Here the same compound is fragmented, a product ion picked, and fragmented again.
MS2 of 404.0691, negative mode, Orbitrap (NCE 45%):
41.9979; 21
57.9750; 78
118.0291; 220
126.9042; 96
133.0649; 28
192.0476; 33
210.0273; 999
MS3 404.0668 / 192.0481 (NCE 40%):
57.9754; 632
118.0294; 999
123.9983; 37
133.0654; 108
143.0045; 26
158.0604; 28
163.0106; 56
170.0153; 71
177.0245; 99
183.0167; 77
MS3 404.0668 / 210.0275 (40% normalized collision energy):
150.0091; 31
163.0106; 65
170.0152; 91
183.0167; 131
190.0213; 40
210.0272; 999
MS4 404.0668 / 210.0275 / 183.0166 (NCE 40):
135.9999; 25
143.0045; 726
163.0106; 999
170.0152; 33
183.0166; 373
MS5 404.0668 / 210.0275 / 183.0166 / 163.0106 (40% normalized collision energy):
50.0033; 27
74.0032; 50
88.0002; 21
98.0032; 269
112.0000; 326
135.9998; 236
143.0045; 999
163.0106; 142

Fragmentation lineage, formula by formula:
C19H13F3N3O2S-, minus C9H3F3N2O gives C10H10NOS-
How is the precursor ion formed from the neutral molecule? [M-H]-. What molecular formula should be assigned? C19H14F3N3O2S. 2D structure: c1(C#N)ccc(N2C(=O)C(C)(C)N(c3ccc(O)cc3)C2=S)cc1C(F)(F)F.
